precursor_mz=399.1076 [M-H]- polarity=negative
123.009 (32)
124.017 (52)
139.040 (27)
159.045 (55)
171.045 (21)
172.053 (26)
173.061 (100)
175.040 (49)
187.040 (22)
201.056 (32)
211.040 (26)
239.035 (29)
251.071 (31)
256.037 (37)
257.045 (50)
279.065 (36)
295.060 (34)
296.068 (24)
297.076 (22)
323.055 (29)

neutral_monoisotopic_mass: 400.1158
Neutral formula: C21H20O8
Label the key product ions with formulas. 257.045 C14H9O5-; 175.040 C10H7O3-; 173.061 C11H9O2-; 159.045 C10H7O2-; 124.017 C6H4O3-
Class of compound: Lignans, neolignans and related compounds / Lignan lactones
Biosynthetic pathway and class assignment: Shikimates and Phenylpropanoids / Lignans
Q: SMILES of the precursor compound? COc1cc(C2c3cc4c(c(O)c3CC3COC(=O)C32)OCO4)cc(OC)c1O
Name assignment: 4-hydroxy-9-(4-hydroxy-3,5-dimethoxy-phenyl)-5a,6,8a,9-tetrahydro-5H-isobenzofuro[6,5-f][1,3]benzodioxol-8-one
Genus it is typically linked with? Podophyllum
Which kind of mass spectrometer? Orbitrap ID-X
Which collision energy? 60% (normalized)
